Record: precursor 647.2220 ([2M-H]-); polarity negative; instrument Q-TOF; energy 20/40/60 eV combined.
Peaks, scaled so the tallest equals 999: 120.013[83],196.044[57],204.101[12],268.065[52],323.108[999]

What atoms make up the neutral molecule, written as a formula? C15H20N2O4S
Structure, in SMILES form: C=CCNS(=O)(=O)c1cccc(C(=O)NC2CCCOC2)c1
